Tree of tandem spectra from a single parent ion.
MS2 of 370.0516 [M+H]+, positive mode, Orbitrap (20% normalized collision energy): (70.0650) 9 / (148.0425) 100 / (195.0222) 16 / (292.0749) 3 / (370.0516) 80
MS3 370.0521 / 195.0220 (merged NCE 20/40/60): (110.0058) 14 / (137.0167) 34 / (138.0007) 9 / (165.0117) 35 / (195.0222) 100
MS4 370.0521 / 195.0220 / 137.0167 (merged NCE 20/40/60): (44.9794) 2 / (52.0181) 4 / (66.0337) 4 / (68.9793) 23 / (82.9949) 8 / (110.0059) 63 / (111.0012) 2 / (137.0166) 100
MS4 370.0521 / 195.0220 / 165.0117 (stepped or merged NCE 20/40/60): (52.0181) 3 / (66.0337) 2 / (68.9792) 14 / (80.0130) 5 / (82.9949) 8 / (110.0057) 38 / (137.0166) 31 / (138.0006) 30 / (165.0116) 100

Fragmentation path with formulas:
C14H16N3O5S2+, minus C6H9NO3S gives C8H7N2O2S+, minus C2H2O2 gives C6H5N2S+
C14H16N3O5S2+, minus C6H9NO3S gives C8H7N2O2S+, minus CH2O gives C7H5N2OS+
FORMULA: C14H15N3O5S2
SMILES: C(=O)(Nc1nc2cc3c(cc2s1)OCO3)C1CCCN1S(C)(=O)=O
